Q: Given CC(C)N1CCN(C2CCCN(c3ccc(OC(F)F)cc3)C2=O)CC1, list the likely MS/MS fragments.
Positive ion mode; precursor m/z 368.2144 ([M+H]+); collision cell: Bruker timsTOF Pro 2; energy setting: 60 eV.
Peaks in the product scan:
86.0970	3
111.0923	6
113.1080	2
139.1241	4
144.0814	3
145.0899	8
162.0924	10
170.0423	17
172.0578	4
192.0822	3
210.0734	7
212.0888	100
